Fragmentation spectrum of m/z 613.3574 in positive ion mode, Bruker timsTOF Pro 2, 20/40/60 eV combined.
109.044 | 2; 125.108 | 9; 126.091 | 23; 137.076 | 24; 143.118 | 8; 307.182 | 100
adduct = [2M+H]+
formula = C17H23FN2O2
fragments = 307.182 C17H24FN2O2+, 143.118 C7H15N2O+, 137.076 C9H10F+, 126.091 C7H12NO+, 125.108 C7H13N2+
diagnostic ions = 109.044 = fluorobenzyl
groups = amide; lactam; benzene ring; aryl fluoride
smiles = CC(C)(C(=O)NC1CCC(=O)NC1(C)C)c1cccc(F)c1
